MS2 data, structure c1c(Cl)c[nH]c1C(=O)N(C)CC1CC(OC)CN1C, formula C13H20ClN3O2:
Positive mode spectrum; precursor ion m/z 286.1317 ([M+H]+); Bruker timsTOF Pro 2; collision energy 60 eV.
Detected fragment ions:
x 68.050; intensity 11 / x 70.066; intensity 9 /
x 72.985; intensity 10 / x 77.039; intensity 7 /
x 79.055; intensity 12 / x 80.050; intensity 49 /
x 81.058; intensity 50 / x 82.066; intensity 39 /
x 84.082; intensity 28 / x 85.066; intensity 8 /
x 94.066; intensity 77 / x 96.081; intensity 100 /
x 99.995; intensity 43 / x 100.076; intensity 10 /
x 127.990; intensity 55 / x 128.107; intensity 59
Ion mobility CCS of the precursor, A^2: 163.8
